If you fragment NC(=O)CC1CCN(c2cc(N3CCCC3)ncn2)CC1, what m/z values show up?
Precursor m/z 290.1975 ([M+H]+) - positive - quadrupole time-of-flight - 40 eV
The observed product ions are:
```
165.1143 <7>
177.1145 <21>
187.0992 <6>
191.1299 <10>
203.1308 <6>
229.1455 <100>
231.1611 <7>
273.1721 <43>
288.1832 <8>
290.1981 <76>
```
